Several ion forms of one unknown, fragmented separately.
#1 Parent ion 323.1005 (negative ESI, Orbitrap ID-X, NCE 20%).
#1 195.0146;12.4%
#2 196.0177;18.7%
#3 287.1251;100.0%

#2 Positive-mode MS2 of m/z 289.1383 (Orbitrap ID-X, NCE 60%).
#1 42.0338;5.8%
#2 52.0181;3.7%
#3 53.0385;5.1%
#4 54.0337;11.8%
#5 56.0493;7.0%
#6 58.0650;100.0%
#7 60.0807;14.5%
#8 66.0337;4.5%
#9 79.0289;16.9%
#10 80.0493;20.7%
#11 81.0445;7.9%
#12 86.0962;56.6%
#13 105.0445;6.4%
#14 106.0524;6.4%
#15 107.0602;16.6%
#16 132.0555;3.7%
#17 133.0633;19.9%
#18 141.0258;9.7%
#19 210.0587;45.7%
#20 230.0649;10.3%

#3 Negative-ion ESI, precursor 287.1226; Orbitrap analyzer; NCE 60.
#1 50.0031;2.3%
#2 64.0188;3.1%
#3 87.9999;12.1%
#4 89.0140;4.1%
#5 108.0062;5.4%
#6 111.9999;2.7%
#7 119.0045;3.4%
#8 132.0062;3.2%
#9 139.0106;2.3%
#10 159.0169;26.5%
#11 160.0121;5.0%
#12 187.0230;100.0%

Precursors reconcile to 288.1311 from 323.1005 as [M+Cl]-; 288.1310 from 289.1383 as [M+H]+; 288.1299 from 287.1226 as [M-H]-.
{"formula": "C11H15F3N6", "fragments": "from the [M-H]- precursor, 187.0230 C6H2F3N4-", "smiles": "CN(CC)CCNc1ccc2nnc(C(F)(F)F)n2n1"}
